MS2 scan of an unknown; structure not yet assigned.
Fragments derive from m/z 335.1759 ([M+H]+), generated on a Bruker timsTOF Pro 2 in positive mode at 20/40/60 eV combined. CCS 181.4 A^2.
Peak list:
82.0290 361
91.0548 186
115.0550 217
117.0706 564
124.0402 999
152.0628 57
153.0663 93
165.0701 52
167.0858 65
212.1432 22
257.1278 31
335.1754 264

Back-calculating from [M+H]+, 335.1759 - 1.0073 yields a neutral mass of 334.1686 Da.
Of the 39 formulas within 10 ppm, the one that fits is C21H22N2O2 (+1.5 ppm, RDBE 12).
Assigned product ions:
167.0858 C13H11+, loss of C8H12N2O2
153.0663 C7H9N2O2+, loss of C14H14
124.0402 C6H6NO2+, loss of C15H17N
117.0706 C9H9+, loss of C12H14N2O2
115.0550 C9H7+, loss of C12H16N2O2
91.0548 C7H7+, loss of C14H16N2O2; benzyl/tropylium
82.0290 C4H4NO+, loss of C17H19NO
Here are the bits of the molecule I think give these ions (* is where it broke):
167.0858 *C(c1ccccc1)c1ccccc1
153.0663 *CNC(=O)c1c(C)noc1C
124.0402 *C(=O)c1c(C)noc1C
Correct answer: c1cccc(C(CCNC(=O)c2c(C)noc2C)c2ccccc2)c1 with formula C21H22N2O2
